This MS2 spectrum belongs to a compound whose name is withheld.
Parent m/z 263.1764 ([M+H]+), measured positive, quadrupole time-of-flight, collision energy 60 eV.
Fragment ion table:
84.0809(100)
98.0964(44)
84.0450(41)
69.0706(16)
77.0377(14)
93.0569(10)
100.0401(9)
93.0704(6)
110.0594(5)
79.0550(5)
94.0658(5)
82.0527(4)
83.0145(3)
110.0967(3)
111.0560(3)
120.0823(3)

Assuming [M+H]+, what neutral mass results? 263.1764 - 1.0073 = 262.1691 Da.
For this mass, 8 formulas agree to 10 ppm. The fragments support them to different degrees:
C12H23FN2O3 -0.6 ppm, 82%
C15H22N2O2 +3.8 ppm, 99%
C12H26N2O2S -9.1 ppm, 80%
C8H19FN8O +9.7 ppm, 91%
No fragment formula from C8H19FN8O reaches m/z 100.0401, yet C15H22N2O2 explains it as C4H6NO2+.
Of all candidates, C15H22N2O2 explains the product ions best (+3.8 ppm, RDBE 6).
Key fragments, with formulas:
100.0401 C4H6NO2+, loss of C11H17N
98.0964 C6H12N+, loss of C9H11NO2
93.0569 C6H7N+, loss of C9H16NO2
84.0809 C5H10N+, loss of C10H13NO2
84.0450 C4H6NO+, loss of C11H17NO
77.0377 C6H5+, loss of C9H18N2O2
69.0706 C5H9+, loss of C10H14N2O2
Structural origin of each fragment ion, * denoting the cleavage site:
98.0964 *CN(*)C1CCCC1
84.0809 *N1CC2(CC2)C1
84.0450 *C1CC(=O)N(*)C1
69.0706 *C1CCCC1
Identity: 4-{5-azaspiro[2.3]hexane-5-carbonyl}-1-cyclopentylpyrrolidin-2-one, C15H22N2O2, structure O=C(C1CC(=O)N(C2CCCC2)C1)N1CC2(CC2)C1.
